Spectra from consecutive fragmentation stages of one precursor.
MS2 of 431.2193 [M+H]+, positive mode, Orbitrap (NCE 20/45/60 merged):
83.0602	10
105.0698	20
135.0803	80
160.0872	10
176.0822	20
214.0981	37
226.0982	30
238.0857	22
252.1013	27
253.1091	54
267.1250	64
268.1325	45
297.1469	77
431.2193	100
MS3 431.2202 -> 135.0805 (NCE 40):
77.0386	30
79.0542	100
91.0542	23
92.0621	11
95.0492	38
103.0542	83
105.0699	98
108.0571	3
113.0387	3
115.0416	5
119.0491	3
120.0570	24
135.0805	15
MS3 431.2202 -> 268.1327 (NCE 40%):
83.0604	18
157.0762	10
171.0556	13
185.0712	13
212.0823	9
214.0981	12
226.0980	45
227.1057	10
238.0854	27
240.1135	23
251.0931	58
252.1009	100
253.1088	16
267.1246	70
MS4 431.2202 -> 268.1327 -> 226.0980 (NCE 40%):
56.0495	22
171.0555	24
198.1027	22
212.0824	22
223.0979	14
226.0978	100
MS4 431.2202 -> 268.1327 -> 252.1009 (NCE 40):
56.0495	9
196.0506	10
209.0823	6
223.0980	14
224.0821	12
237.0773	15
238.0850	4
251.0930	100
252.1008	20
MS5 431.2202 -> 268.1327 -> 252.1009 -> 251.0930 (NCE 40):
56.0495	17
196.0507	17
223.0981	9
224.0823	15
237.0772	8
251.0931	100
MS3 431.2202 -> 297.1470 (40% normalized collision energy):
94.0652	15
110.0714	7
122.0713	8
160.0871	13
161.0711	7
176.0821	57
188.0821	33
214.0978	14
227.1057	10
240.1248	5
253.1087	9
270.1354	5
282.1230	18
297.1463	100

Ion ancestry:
C24H27N6O2+ -(C15H16N6O)-> C9H11O+
C24H27N6O2+ -(C9H10O)-> C15H17N6O+
Q: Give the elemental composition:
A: C24H26N6O2
Q: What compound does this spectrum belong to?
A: A beta 42-IN-2
Q: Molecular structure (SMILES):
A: COc1ccc(C(C)Nc2nnc(-c3ccc(-n4cnc(C)c4)c(OC)n3)cc2C)cc1
